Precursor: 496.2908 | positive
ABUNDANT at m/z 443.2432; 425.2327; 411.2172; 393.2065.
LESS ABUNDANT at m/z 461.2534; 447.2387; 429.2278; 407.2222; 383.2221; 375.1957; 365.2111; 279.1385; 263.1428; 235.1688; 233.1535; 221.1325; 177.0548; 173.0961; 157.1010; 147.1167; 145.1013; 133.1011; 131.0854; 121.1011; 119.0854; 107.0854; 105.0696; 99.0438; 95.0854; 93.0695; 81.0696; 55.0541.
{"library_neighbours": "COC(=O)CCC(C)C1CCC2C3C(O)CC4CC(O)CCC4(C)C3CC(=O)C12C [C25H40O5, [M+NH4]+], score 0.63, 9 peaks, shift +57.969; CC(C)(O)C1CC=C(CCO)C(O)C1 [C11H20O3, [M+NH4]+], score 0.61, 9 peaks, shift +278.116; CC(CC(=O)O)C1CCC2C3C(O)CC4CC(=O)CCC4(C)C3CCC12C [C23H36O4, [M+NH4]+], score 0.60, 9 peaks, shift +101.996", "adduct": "[M+NH4]+", "neutral_mass": "478.2567", "candidate_formulas": "C26H38O8 (+0.6 ppm), C25H36F2N4OS (-1.7 ppm), C17H35ClF4N8O (+2.4 ppm), C20H40ClN6O3P (-3.8 ppm), C22H37ClF6N2 (+4.2 ppm); 79 CHNOPSFCl formulas within 5 ppm", "formula": "C26H38O8", "class": "Fatty Acyls / Eicosanoids", "groups": "carboxylic acid, ester, ketone, alcohol, methoxy", "smiles": "C(=O)(OC)C12C(=O)C(C)(O)C(=O)C1(C)C(=C)CC1C(C)(CCC(=O)O)C(C(C)(C)O)CCC12C", "instrument": "Orbitrap ID-X", "collision_energy": "NCE 15/20/60 merged"}
